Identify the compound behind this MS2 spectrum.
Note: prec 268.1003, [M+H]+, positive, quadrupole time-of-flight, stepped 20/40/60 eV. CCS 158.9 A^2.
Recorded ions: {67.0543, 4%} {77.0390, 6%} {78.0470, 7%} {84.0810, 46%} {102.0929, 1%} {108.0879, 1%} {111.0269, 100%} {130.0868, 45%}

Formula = C13H17NO3S
Smiles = c1(C)ccc(CC(=O)N(C2CC2)C(C)C(=O)O)s1
Name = 2-[N-cyclopropyl-2-(5-methylthiophen-2-yl)acetamido]propanoic acid
